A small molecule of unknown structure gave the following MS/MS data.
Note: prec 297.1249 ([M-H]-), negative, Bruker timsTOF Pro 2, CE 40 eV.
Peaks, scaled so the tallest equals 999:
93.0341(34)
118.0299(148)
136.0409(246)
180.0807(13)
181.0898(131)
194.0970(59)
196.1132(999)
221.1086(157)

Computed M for [M-H]-: 297.1249 + 1.0073 = 298.1322
Q: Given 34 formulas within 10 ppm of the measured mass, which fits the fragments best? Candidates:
C10H18N8OS -0.8 ppm, 100%
C17H18N2O3 +1.5 ppm, 100%
C11H19N6O2P +4.9 ppm, 100%
C10H15FN8O2 +6.6 ppm, 100%
C15H15FN6 -6.9 ppm, 86%
Tied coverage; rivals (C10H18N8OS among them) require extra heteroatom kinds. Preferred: C17H18N2O3, +1.5 ppm, RDBE 10.
Key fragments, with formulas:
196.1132 C14H14N-, loss of C3H3NO3
194.0970 C14H12N-, loss of C3H5NO3
181.0898 C13H11N-, loss of C4H6NO3
136.0409 C7H6NO2-, loss of C10H11NO
118.0299 C7H4NO-, loss of C10H13NO2
93.0341 C6H5O-, loss of C11H12N2O2
Identification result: 2-{[(3-ethylphenyl)carbamoyl]methoxy}benzamide (C17H18N2O3) with SMILES c1(OCC(=O)Nc2cccc(CC)c2)ccccc1C(N)=O.
